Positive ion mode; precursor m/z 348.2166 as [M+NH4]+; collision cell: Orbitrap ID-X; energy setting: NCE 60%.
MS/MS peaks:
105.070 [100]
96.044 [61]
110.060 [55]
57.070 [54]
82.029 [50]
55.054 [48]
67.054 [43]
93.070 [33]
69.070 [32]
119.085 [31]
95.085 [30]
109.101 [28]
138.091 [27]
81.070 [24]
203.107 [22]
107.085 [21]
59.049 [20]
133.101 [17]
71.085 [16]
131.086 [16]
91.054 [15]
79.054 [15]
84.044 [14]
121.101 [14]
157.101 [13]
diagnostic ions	57.070 = butyl cation
formula	C20H26O4
rdbe	8
smiles	CC(C)(O)c1ccc2c(c1)C(=O)CC1C(C)(C(=O)O)CCCC21C
name	15-Hydroxy-7-oxodehydroabietic acid
